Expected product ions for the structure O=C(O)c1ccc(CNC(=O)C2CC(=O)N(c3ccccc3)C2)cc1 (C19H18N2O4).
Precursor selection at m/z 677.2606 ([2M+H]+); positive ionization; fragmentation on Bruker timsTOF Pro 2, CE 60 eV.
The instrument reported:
(106.0652,999) (134.0602,25) (135.0447,147) (216.0665,52) (222.0910,113) (264.1033,24)
(321.1238,760) (339.1343,21)
